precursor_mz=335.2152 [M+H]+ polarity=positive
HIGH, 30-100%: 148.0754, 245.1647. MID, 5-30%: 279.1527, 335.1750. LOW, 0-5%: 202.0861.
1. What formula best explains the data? C19H30N2OS
2. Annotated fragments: 279.1527 C15H23N2OS+, 245.1647 C15H21N2O+, 148.0754 C9H10NO+
3. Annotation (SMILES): CN(C)c1cccc(C(=O)N2CCCCC2CSC(C)(C)C)c1
4. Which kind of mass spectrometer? Orbitrap ID-X
5. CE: NCE 30%
